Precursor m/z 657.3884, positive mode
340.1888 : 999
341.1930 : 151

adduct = [2M+Na]+
formula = C19H27NO3
fragments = 340.1888 C19H27NNaO3+
instrument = Bruker timsTOF Pro 2
collision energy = stepped 20/40/60 eV
ccs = 259.9
